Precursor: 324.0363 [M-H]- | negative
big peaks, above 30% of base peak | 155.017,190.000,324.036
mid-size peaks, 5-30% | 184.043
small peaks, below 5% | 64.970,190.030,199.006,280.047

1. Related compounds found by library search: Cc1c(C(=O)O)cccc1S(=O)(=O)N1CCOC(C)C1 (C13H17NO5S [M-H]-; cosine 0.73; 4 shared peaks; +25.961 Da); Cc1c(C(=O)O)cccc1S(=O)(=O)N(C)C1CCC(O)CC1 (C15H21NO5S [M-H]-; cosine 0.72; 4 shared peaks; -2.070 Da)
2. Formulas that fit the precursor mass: C9H8ClN9O3 (-0.9 ppm), C14H15NO4S2 (-2.1 ppm), C13H13FN3O2PS (-4.4 ppm), C9H11Cl2F2N7 (+4.5 ppm), C8H11F4NO8 (+4.6 ppm); 40 CHNOPSFCl formulas within 5 ppm
3. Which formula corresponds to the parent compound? C14H15NO4S2
4. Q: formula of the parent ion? C14H14NO4S2-
5. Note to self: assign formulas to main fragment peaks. 280.047 C13H14NO2S2-, 190.000 C6H8NO2S2-, 184.043 C8H10NO2S-, 155.017 C7H7O2S-
6. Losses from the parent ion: CO2 (carbon dioxide) to 280.047
7. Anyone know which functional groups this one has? carboxylic acid; sulfonamide; benzene ring; thiophene
8. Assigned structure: Cc1ccc(C(=O)O)cc1S(=O)(=O)N(C)Cc1cccs1
9. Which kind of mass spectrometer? Orbitrap ID-X
10. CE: NCE 20
